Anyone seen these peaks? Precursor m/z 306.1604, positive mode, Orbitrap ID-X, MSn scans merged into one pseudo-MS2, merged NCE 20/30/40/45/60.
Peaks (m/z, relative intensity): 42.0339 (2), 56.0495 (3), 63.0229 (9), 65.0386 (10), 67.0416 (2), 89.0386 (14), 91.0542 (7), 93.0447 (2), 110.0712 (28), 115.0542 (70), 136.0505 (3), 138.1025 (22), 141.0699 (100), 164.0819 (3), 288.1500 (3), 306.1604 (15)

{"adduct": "[M+H]+", "formula": "C19H19N3O", "smiles": "O=C(Cc1ccc2ccccc2c1)Nc1cc(C2CCC2)[nH]n1", "name": "CDK5 inhibitor 20-223"}
